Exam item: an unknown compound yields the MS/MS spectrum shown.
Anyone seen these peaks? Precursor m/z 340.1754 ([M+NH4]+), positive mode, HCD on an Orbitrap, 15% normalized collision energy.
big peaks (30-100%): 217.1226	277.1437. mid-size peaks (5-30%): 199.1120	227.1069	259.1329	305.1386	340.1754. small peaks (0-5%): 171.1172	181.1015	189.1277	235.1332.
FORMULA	C17H22O6
NAME	Solstitialin A 13-acetate
SMILES	C=C1CCC2C(OC(=O)C2(O)COC(C)=O)C2C(=C)C(O)CC12
